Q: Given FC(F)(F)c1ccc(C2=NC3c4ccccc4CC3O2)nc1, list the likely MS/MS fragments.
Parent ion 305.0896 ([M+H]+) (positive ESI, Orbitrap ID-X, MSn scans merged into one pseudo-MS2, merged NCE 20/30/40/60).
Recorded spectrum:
- abundant: 115.0541 [C9H7+]; 133.0647 [C9H9O+]; 164.0318; 305.0898 [C16H12F3N2O+]
- less abundant: 63.0228 [C5H3+]; 65.0385; 77.0384 [C6H5+]; 79.0541 [C6H7+]; 89.0384 [C7H5+]; 95.0490; 105.0697 [C8H9+]; 173.0321 [C7H4F3N2+]
- low abundance: 55.0178 [C3H3O+]; 91.0541 [C7H7+]; 103.0541 [C8H7+]; 192.0266; 192.0476; 277.0950 [C15H12F3N2+]; 287.0794 [C16H10F3N2+]
